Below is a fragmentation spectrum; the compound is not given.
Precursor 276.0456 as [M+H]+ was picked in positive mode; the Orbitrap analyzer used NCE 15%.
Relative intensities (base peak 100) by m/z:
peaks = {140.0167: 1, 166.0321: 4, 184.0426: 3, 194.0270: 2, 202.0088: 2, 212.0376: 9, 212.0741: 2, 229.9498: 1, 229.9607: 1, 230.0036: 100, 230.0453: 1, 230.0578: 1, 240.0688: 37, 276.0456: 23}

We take [M+H]+, so the intact neutral weighs 276.0456 - 1.0073 = 275.0383 Da.
A 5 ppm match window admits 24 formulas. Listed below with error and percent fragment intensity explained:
C11H14ClNO3S +0.1 ppm, 99%
C8H8F2N5O2P -0.2 ppm, 73%
C10H14NO4PS +0.8 ppm, 76%
C9H8ClF2N5O -0.8 ppm, 93%
C7H12F3N3OS2 +3.4 ppm, 69%
The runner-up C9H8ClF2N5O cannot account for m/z 166.0321, which C11H14ClNO3S explains as C8H8NOS+.
In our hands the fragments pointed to C11H14ClNO3S: +0.1 ppm, RDBE 5.
Assigned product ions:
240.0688 C11H14NO3S+, loss of hydrogen chloride (ClH)
230.0036 C9H9ClNO2S+, loss of ethanol (C2H6O)
212.0376 C9H10NO3S+, loss of C2H5Cl
166.0321 C8H8NOS+, loss of C3H7ClO2
Structure: C(C(=O)OCC)(=C(O)C(C)Cl)c1nc(C)cs1 (C11H14ClNO3S).
